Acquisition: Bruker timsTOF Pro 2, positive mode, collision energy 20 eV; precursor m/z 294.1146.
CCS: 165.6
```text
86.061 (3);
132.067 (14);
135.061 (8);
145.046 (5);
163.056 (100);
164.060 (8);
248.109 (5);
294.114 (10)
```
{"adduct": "[M+H]+", "candidate_formulas": "C12H17F2NO5 (-0.5 ppm), C15H16FNO4 (+3.4 ppm), C8H13F2N7O3 (+8.6 ppm); 28 CHNOPSFCl formulas within 10 ppm", "formula": "C15H16FNO4", "fragments": "248.109 C14H15FNO2+; 163.056 C10H8FO+; 145.046 C10H6F+; 135.061 C9H8F+; 132.067 C5H10NO3+", "smiles": "O1CCN(C(=O)C2CC2c2ccc(F)cc2)CC1C(=O)O"}
